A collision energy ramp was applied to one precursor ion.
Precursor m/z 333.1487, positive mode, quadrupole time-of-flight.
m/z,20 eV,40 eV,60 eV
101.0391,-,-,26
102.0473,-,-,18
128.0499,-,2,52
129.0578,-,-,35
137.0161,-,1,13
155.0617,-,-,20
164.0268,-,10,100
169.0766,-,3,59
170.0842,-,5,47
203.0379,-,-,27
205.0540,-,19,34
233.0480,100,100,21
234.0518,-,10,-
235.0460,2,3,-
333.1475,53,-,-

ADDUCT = [M+H]+
FRAGMENTS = 233.0480 C12H10ClN2O+, 205.0540 C11H10ClN2+, 203.0379 C11H8ClN2+, 170.0842 C11H10N2+, 169.0766 C11H9N2+, 129.0578 C9H7N+, 128.0499 C9H6N+
FORMULA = C17H21ClN4O
SMILES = c1cc(C(=O)N2CCC(CN)C2)ccc1-n1nc(C)c(Cl)c1C
